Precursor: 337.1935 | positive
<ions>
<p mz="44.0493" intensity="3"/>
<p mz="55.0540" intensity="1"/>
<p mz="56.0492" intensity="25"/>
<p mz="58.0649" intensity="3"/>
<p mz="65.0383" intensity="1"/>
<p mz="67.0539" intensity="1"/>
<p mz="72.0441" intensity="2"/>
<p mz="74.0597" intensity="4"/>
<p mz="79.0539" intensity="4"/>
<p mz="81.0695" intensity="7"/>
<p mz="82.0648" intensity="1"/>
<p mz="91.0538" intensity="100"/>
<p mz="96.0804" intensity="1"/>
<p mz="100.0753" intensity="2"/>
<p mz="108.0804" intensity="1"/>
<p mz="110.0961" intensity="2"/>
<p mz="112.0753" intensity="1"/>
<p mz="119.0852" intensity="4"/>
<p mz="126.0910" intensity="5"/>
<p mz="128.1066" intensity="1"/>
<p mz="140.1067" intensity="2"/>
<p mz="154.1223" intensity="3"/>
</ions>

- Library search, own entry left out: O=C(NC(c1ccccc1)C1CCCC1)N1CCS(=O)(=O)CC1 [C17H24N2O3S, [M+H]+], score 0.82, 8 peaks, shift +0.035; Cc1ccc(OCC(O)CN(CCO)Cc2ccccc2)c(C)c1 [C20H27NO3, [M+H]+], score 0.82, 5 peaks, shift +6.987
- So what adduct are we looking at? [M+H]+
- Assigned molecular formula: C18H28N2O2S
- Which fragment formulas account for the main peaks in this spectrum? 126.0910 C7H12NO+; 119.0852 C9H11+; 91.0538 C7H7+; 81.0695 C6H9+; 79.0539 C6H7+; 74.0597 C3H8NO+; 56.0492 C3H6N+
- What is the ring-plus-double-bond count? 6
- 2D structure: CN=S1(=O)CCC2(CC1)CN(CC(C)c1ccccc1)CCO2
- MS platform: Orbitrap ID-X
- Collision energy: NCE 60%
